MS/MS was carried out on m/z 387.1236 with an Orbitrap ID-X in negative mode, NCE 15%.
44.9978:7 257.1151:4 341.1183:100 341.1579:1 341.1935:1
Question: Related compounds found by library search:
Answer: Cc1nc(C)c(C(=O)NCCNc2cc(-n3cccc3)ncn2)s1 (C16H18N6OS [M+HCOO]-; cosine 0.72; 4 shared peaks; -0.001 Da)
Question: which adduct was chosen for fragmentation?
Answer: [M+HCOO]-
Question: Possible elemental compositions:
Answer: C15H28ClFOS2 (0.0 ppm), C16H18N6OS (-2.6 ppm), C9H20F5N4O2P (+2.9 ppm); 39 CHNOPSFCl formulas within 5 ppm
Question: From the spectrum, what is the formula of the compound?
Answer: C16H18N6OS
Question: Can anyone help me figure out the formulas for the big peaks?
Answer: 341.1183 C16H17N6OS-, 257.1151 C12H13N6O-
Question: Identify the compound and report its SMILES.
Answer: c1ccsc1C(=O)NCCNc1ccc(-n2nc(C)cc2C)nn1
